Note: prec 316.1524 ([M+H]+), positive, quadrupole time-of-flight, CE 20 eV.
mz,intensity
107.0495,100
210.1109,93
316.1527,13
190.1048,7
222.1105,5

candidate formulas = C11H26FN3O2S2 (+0.2 ppm), C16H20F3NO2 (+1.6 ppm), C10H25N3O6S (-4.1 ppm), C11H21ClF3N5 (+4.3 ppm), C15H26NO2PS (+9.3 ppm); 38 CHNOPSFCl formulas within 10 ppm
formula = C16H20F3NO2
fragments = 222.1105 C10H15F3NO+; 210.1109 C9H15F3NO+; 190.1048 C9H14F2NO+; 107.0495 C7H7O+
rdbe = 6
smiles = CN(Cc1ccc(O)cc1)C(=O)C1CCCCC1C(F)(F)F
name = N-[(4-hydroxyphenyl)methyl]-N-methyl-2-(trifluoromethyl)cyclohexane-1-carboxamide
